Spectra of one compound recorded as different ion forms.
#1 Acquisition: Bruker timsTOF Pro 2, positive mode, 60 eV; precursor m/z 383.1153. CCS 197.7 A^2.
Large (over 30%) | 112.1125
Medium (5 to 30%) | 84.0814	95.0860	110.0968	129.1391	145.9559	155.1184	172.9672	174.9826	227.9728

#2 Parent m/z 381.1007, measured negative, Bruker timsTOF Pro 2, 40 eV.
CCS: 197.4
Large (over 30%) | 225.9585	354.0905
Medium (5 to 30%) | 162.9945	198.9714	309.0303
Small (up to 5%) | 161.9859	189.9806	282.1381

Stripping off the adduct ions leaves 382.1080 from 383.1153 as [M+H]+; 382.1080 from 381.1007 as [M-H]-.
{"formula": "C16H20Cl2N6O", "fragments": "from the [M+H]+ precursor, 145.9559 C5H2Cl2N+, 112.1125 C7H14N+, 110.0968 C7H12N+, 95.0860 C7H11+, 84.0814 C5H10N+", "smiles": "CC1CCCN(C(=O)Nc2cnn(-c3ncc(Cl)cc3Cl)c2)C1CN"}
